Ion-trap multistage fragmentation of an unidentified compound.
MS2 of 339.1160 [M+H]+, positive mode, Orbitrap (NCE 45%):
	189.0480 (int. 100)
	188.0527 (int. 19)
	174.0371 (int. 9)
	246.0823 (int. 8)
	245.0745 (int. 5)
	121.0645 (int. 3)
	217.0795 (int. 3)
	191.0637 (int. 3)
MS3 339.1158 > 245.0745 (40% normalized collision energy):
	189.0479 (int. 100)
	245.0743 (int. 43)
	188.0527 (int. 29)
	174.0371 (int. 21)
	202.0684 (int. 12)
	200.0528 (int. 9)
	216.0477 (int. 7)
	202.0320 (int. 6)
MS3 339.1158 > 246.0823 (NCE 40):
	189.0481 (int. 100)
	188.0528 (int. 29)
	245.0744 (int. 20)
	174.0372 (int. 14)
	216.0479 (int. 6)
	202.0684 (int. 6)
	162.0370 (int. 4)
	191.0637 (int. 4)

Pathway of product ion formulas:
C19H19N2O2S+ -(C6H6O)-> C13H13N2OS+
C19H19N2O2S+ -(C6H5O)-> C13H14N2OS+
Empirical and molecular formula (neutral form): C19H18N2O2S. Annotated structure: CC(Oc1ccccc1)C(=O)NCc1cncc(-c2cccs2)c1.
